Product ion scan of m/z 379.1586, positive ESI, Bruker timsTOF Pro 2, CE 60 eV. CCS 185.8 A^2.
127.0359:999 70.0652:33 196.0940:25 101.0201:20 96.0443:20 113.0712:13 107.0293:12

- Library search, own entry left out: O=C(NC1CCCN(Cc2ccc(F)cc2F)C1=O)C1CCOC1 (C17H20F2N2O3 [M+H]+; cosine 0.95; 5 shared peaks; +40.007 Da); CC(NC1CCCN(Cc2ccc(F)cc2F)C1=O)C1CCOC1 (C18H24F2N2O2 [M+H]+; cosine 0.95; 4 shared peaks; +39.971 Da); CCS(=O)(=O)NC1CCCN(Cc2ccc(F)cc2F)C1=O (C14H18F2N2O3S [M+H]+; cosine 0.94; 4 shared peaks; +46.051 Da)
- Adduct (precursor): [M+H]+
- What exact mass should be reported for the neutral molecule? 378.1503
- Formulas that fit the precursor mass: C18H20F2N4O3 (+2.6 ppm), C20H26O5S (+3.2 ppm), C10H28Cl2N8OS (+7.8 ppm), C11H28Cl2N6O4 (-9.5 ppm), C24H26S2 (+9.9 ppm); 109 CHNOPSFCl formulas within 10 ppm
- Which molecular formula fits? C18H20F2N4O3
- Main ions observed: 127.0359 C7H5F2+; 70.0652 C4H8N+
- IHD? 10
- Which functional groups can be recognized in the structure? lactam; urea; benzene ring; aryl fluoride
- Annotation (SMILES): c1(F)cc(F)ccc1CN1CCCC(NC(=O)NCc2cc(C)on2)C1=O
- Compound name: 1-{1-[(2,4-difluorophenyl)methyl]-2-oxopiperidin-3-yl}-3-[(5-methyl-1,2-oxazol-3-yl)methyl]urea
